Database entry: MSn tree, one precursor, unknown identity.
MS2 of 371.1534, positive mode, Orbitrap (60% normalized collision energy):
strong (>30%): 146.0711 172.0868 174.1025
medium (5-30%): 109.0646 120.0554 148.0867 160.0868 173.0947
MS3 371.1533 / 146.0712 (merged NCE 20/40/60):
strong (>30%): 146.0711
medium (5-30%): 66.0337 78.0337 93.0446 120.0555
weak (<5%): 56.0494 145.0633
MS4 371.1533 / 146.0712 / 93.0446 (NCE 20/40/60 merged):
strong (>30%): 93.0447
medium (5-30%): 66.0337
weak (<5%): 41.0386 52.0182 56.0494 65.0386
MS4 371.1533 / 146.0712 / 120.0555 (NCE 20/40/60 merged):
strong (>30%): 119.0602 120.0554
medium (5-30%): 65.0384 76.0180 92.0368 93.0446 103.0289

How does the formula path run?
C19H23N4O2S+, minus C11H15NO2S gives C8H8N3+, minus C3H3N gives C5H5N2+
C19H23N4O2S+, minus C11H15NO2S gives C8H8N3+, minus C2H2 gives C6H6N3+
Adduct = [M+H]+
Formula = C19H22N4O2S
Smiles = CCn1c(C2CCN(S(=O)(=O)c3cccc(C)c3)C2)nc2cccnc21
Name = 3-{3-ETHYL-3H-IMIDAZO[4,5-B]PYRIDIN-2-YL}-1-(3-METHYLBENZENESULFONYL)PYRROLIDINE
